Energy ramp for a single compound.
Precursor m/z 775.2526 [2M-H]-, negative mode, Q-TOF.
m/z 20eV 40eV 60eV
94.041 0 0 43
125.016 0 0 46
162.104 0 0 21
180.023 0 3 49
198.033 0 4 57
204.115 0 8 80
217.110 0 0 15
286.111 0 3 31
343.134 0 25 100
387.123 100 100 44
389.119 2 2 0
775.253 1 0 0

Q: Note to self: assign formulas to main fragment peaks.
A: 387.123 C19H20ClN4O3-, 217.110 C11H13N4O-, 204.115 C11H14N3O-, 198.033 C9H9ClNO2-, 180.023 C9H7ClNO-, 162.104 C9H12N3-, 125.016 C7H6Cl-, 94.041 C4H4N3-
Q: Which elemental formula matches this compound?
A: C19H21ClN4O3
Q: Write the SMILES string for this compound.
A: O=C(O)CN(Cc1ccc(Cl)cc1)C(=O)C1CCN(c2cnccn2)CC1
Q: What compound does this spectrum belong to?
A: 2-{N-[(4-chlorophenyl)methyl]-1-[1-(pyrazin-2-yl)piperidin-4-yl]formamido}acetic acid
